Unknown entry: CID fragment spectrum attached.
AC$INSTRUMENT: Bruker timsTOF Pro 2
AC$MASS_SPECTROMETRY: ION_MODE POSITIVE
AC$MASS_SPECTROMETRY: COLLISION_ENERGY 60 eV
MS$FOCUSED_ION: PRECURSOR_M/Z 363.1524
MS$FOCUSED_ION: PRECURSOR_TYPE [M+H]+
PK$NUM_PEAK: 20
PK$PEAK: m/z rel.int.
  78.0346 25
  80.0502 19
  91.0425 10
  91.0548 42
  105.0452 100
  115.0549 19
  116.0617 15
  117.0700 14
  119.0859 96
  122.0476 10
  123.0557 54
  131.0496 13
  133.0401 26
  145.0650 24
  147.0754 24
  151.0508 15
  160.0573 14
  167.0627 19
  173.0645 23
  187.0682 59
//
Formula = C19H20F2N2O3
Smiles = Cc1cc2c(cc1C)OC(C(=O)NCc1ccnc(OCC(F)F)c1)C2
